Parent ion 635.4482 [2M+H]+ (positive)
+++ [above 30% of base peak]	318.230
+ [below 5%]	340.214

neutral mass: 317.2216
formula: C17H27N5O
rdbe: 7
instrument: Bruker timsTOF Pro 2
collision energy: 20 eV
ccs: 250.0
